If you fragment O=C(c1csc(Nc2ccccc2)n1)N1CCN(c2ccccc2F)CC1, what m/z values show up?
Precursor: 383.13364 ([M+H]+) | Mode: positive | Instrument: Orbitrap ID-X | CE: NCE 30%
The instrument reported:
mz,intensity,formula
165.08215,2,C9H10FN2+
175.03282,2,C9H7N2S+
179.09811,4,C10H12FN2+
203.02760,10,C10H7N2OS+
221.03803,100,
246.06976,83,C12H12N3OS+
272.08558,9,C14H14N3OS+
340.09138,21,C18H15FN3OS+
365.12303,2,C20H18FN4S+
383.13396,29,C20H20FN4OS+
